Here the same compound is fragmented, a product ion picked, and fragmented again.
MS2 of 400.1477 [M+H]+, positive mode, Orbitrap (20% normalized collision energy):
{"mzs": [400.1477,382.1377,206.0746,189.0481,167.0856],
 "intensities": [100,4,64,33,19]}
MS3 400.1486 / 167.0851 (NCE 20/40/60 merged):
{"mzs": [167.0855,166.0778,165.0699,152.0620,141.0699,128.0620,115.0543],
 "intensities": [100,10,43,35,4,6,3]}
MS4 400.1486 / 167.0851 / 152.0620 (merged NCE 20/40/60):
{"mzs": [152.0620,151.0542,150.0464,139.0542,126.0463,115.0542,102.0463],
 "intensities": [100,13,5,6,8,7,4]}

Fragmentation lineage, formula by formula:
C24H22N3OS+, minus C11H11N3OS gives C13H11+, minus CH3 gives C12H8+
{"formula": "C24H21N3OS", "smiles": "O=C(NCCc1csc(-c2ccccn2)n1)C(c1ccccc1)c1ccccc1"}
